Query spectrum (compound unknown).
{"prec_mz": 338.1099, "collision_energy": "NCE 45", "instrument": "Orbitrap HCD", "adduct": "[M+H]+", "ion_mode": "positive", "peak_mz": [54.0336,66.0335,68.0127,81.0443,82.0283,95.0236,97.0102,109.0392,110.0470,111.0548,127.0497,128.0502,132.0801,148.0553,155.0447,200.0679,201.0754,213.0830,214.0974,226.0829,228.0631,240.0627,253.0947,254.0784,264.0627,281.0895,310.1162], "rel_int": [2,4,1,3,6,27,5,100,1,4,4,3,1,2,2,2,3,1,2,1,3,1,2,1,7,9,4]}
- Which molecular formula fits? C16H14F3N3O2
- Compound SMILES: COc1nccc(C(=O)N2CCC(C(F)(F)F)c3ccccc32)n1
